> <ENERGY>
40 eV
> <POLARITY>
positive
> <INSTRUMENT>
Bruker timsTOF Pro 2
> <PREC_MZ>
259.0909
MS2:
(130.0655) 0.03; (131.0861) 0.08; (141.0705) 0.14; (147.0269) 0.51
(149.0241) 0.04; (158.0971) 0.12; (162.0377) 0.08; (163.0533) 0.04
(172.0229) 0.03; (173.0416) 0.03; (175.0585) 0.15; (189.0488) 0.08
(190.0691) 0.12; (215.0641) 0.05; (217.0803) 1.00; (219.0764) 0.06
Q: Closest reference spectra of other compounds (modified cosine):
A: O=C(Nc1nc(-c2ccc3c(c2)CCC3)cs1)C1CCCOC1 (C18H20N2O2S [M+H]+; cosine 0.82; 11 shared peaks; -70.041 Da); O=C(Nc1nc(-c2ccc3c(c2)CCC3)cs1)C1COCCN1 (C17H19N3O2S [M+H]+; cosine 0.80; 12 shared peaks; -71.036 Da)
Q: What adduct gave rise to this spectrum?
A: [M+H]+
Q: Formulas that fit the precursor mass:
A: C9H17F2O4P (+1.4 ppm), C12H19O2PS (-2.8 ppm), C14H14N2OS (+3.6 ppm), C8H16F2N2O3S (-5.2 ppm), C10H14N2O6 (-6.1 ppm); 27 CHNOPSFCl formulas within 10 ppm
Q: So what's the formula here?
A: C14H14N2OS
Q: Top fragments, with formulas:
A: 217.0803 C12H13N2S+, 215.0641 C12H11N2S+, 189.0488 C10H9N2S+, 172.0229 C10H6NS+
Q: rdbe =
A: 9
Q: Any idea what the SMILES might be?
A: CC(=O)Nc1nc(-c2ccc3c(c2)CCC3)cs1
Q: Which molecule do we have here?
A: N-[4-(2,3-dihydro-1H-inden-5-yl)-1,3-thiazol-2-yl]acetamide
